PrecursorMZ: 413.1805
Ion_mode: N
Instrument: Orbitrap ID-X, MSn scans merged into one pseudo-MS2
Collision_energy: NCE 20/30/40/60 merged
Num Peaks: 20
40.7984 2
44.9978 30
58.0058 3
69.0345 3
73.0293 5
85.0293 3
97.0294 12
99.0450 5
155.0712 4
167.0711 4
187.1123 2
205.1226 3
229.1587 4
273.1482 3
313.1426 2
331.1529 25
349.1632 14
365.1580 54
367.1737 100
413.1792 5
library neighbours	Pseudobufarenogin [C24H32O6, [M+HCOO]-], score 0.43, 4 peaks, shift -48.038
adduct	[M+HCOO]-
candidate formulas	C21H22F2N4 (+2.8 ppm), C19H28O7 (-3.3 ppm), C11H20F4N10 (+3.9 ppm); 29 CHNOPSFCl formulas within 5 ppm
formula	C19H28O7
groups	lactone, alcohol
name	Longilactone, delta-4(18)-Isomer, 2alpha-alcoho
smiles	C=C1CC(O)C(O)C2(C)C1C(O)C1OC(=O)C3C(C)C(O)C(O)C2C13C
reported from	Eurycoma longifolia
